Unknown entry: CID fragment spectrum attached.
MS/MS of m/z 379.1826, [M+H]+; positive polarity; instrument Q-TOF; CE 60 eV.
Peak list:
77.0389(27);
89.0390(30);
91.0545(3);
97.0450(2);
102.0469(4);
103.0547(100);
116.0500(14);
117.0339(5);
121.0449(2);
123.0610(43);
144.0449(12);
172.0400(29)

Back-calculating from [M+H]+, 379.1826 - 1.0073 yields a neutral mass of 378.1753 Da.
Accurate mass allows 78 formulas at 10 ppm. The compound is C23H23FN2O2 (+2.6 ppm, 13 rings plus double bonds).
Working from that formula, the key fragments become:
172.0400 C10H6NO2+, loss of C13H18FN
144.0449 C9H6NO+, loss of C14H18FNO
123.0610 C8H8F+, loss of C15H16N2O2
116.0500 C8H6N+, loss of C15H18FNO2
103.0547 C8H7+, loss of C15H17FN2O2
102.0469 C8H6+, loss of C15H18FN2O2
89.0390 C7H5+, loss of C16H19FN2O2
77.0389 C6H5+, loss of C17H19FN2O2; phenyl
Putative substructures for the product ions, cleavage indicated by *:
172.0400 *C(=O)c1ccc(-c2cnco2)cc1
144.0449 *c1ccc(-c2cnco2)cc1
123.0610 *CCc1ccc(F)cc1
103.0547 *CCc1ccc(*)cc1
So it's O=C(c1ccc(-c2cnco2)cc1)N(CCc1ccc(F)cc1)C1CCCC1, which fits C23H23FN2O2.
